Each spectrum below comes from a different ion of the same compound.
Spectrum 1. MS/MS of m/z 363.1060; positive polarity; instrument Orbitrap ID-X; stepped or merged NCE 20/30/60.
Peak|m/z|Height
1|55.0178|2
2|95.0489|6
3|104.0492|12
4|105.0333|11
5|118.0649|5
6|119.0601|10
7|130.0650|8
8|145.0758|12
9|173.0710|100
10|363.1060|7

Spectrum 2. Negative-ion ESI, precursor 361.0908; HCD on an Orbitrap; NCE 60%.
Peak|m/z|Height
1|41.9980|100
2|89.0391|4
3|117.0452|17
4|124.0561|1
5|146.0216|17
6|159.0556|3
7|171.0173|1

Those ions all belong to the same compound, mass 362.0987 from 363.1060 as [M+H]+, 362.0981 from 361.0908 as [M-H]-.
Elemental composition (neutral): C17H13F3N4O2. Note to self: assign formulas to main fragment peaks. from the [M-H]- precursor, 159.0556 C9H7N2O-; 146.0216 C6H3F3N-; 117.0452 C7H5N2-; 41.9980 CNO-. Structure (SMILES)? O=C(NCCc1nnc(-c2ccccc2)o1)c1ccnc(C(F)(F)F)c1.
